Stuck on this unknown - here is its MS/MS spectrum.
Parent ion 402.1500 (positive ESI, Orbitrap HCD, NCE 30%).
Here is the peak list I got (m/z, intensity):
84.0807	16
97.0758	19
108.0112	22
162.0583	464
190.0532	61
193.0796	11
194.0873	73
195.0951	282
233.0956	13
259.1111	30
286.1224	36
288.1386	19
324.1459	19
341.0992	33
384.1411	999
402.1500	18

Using [M+H]+, the arithmetic 402.1500 - 1.0073 gives 401.1427 Da for M.
The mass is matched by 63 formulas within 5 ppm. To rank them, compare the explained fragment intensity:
C17H27N3O4S2 -3.9 ppm, 100%
C12H19F4N7O4 -1.8 ppm, 79%
C12H28ClN7O2S2 -1.8 ppm, 78%
C15H29FNO6PS -2.5 ppm, 78%
C18H26ClFN3O2P -2.0 ppm, 74%
The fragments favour C17H27N3O4S2 (-3.9 ppm; RDBE 6).
Product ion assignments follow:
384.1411 C17H26N3O3S2+, loss of water (H2O)
195.0951 C10H15N2S+, loss of C7H13NO4S
194.0873 C10H14N2S+, loss of C7H14NO4S
190.0532 C7H12NO3S+, loss of C10H16N2OS
162.0583 C6H12NO2S+, loss of C11H16N2O2S
We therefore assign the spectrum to CS(=O)(=O)N1CCC(C(=O)N2CCN(CC(O)c3cccs3)CC2)CC1, a compound of formula C17H27N3O4S2.
